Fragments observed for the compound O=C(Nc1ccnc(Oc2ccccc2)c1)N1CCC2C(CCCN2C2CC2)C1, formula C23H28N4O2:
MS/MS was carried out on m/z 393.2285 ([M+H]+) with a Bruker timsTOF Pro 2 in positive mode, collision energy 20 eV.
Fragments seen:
intense: m/z 181.171 [C11H21N2+] 213.067 [C12H9N2O2+] 393.230 [C23H29N4O2+]
moderate: m/z 138.129 [C9H16N+]
faint: m/z 112.113 [C7H14N+] 126.129 [C8H16N+] 207.149 [C12H19N2O+]
